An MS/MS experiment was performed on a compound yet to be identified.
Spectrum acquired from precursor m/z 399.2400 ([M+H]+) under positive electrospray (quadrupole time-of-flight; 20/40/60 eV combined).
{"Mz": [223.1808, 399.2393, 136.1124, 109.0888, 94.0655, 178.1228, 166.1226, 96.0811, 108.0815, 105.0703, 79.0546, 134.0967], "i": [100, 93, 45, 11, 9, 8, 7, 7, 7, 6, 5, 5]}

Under [M+H]+, neutral M equals 399.2400 - 1.0073 = 398.2327 Da.
We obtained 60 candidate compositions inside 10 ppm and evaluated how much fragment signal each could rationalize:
C19H31FN4O4 -0.5 ppm, 100%
C15H30N10OS +0.6 ppm, 100%
C20H35N2O4P -1.8 ppm, 100%
C22H30N4O3 +2.3 ppm, 100%
Result: C22H30N4O3 (+2.3 ppm, RDBE 10). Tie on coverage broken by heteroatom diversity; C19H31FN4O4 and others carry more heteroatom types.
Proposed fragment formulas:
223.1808 C13H23N2O+, loss of C9H8N2O2
178.1228 C11H16NO+, loss of C11H15N3O2
166.1226 C10H16NO+, loss of C12H15N3O2
136.1124 C9H14N+, loss of C13H17N3O3
109.0888 C7H11N+, loss of C15H20N3O3
96.0811 C6H10N+, loss of C16H21N3O3
94.0655 C6H8N+, loss of C16H23N3O3
Bond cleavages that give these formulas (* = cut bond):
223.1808 *CN1CCC2(CC1)CN(CC)C1COCC12
Solution: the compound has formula C22H30N4O3 and SMILES CCN1CC2(CCN(Cc3nnc(-c4cccc(OC)c4)o3)CC2)C2COCC21.
A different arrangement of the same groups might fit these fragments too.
